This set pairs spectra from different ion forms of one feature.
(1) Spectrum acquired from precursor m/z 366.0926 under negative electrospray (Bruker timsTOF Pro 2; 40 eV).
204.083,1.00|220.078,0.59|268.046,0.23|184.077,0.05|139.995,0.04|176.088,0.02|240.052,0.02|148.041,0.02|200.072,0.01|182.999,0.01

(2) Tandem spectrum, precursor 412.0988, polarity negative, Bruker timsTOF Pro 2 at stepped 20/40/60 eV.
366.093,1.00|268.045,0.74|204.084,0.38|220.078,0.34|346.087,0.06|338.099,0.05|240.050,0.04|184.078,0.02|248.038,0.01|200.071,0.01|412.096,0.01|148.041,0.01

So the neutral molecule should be 367.0999 from 366.0926 as [M-H]-; 367.1006 from 412.0988 as [M+HCOO]-.
Question: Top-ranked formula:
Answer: C16H18FN3O4S
Question: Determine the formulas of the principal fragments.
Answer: from the [M+HCOO]- precursor, 366.093 C16H17FN3O4S-; 346.087 C16H16N3O4S-; 338.099 C15H17FN3O3S-; 268.045 C12H11FNO3S-; 204.084 C12H11FNO-
Question: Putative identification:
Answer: 4-[4-(5-fluoro-1,2,3,6-tetrahydropyridine-1-carbonyl)benzenesulfonyl]piperazin-2-one
Question: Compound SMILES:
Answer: O=C1CN(S(=O)(=O)c2ccc(C(=O)N3CCC=C(F)C3)cc2)CCN1
